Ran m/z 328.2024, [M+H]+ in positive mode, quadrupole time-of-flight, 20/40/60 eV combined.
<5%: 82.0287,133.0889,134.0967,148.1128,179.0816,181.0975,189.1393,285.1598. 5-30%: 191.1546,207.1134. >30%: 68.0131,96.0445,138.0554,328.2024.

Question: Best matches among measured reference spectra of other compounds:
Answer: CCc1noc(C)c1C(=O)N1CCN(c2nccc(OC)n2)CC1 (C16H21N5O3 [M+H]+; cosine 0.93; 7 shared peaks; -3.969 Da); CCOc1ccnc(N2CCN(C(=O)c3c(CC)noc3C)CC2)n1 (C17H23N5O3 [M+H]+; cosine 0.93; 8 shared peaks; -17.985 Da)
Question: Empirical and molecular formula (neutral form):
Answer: C19H25N3O2
Question: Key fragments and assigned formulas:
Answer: 285.1598 C17H21N2O2+; 207.1134 C11H15N2O2+; 191.1546 C12H19N2+; 189.1393 C12H17N2+; 148.1128 C10H14N+; 138.0554 C7H8NO2+; 96.0445 C5H6NO+; 68.0131 C3H2NO+
Question: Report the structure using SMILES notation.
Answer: N1(c2cccc(C)c2C)CCN(C(=O)c2c(CC)noc2C)CC1
Question: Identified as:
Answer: 1-(2,3-dimethylphenyl)-4-(3-ethyl-5-methyl-1,2-oxazole-4-carbonyl)piperazine
